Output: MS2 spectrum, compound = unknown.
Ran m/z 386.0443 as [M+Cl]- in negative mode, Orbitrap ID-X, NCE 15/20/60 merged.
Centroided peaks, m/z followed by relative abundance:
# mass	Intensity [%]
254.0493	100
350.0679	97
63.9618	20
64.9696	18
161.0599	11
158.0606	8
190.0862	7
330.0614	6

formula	C14H16F3NO4S
groups	methoxy, sulfonamide, benzene ring, furan, trifluoromethyl
smiles	c1cccc2oc(C(CNS(=O)(=O)CCC(F)(F)F)OC)cc12
name	N-[2-(1-benzofuran-2-yl)-2-methoxyethyl]-3,3,3-trifluoropropane-1-sulfonamide
